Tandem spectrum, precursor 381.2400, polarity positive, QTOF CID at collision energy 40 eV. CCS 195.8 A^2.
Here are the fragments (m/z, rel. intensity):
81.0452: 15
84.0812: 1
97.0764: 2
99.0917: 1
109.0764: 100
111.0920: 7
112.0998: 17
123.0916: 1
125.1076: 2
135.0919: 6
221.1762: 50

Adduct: [M+H]+
Formula: C21H28N6O
Smiles: CCn1nccc1CN1CCN(C(C)c2nc(-c3ccc(C)cc3)no2)CC1
Name: 1-[(1-ethyl-1H-pyrazol-5-yl)methyl]-4-{1-[3-(4-methylphenyl)-1,2,4-oxadiazol-5-yl]ethyl}piperazine
